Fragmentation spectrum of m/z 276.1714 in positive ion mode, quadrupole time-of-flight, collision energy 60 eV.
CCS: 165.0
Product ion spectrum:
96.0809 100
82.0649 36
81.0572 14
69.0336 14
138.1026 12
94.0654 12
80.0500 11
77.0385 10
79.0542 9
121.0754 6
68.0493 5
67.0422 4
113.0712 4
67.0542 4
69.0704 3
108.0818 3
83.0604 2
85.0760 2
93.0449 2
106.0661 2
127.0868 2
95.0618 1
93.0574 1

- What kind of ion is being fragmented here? [M+H]+
- Give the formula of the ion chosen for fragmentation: C15H22N3O2+
- Label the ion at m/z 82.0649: C5H8N+
- Mass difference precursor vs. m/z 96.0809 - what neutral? C9H12N2O2
- Identify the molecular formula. C15H21N3O2
- Translate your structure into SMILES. CC(C)c1nnc(C23CCC2CCN3C(=O)C2CC2)o1
